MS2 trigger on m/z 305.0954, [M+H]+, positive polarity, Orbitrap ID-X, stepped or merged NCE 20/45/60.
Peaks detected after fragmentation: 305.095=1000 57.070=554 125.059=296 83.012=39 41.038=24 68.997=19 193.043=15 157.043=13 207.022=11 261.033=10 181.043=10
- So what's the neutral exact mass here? 304.0882
- Fragment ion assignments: 57.070 C4H9+
- What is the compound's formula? C15H16N2O3S
- Identify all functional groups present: phenol, methoxy, benzene ring, thiazole, pyrimidine
- Best-matching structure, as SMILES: O(C)c1ccc2c(c1)sc1nc(O)c(CCCC)c(=O)n12
